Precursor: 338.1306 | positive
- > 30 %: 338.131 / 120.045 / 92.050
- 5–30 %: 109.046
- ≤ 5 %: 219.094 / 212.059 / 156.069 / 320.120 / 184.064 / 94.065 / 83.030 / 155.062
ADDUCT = [M+H]+
FORMULA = C19H16FN3O2
DIAGNOSTIC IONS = 109.046 = fluorobenzyl
SMILES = c1ccc(NC(=O)c2cccnc2C)c(=O)n1Cc1ccc(F)cc1
INSTRUMENT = Bruker timsTOF Pro 2
COLLISION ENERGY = stepped 20/40/60 eV
CCS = 178.2
